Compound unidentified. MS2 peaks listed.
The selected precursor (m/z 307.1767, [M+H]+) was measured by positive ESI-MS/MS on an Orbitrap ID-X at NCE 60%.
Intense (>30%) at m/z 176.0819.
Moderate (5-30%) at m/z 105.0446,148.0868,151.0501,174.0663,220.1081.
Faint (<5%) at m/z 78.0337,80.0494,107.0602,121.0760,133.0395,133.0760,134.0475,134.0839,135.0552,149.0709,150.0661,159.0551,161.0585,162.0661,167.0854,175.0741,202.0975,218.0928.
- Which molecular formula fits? C15H22N4O3
- Putative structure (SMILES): Cc1nc(N2CCOCC2)ccc1NC(=O)N1CC(CO)C1
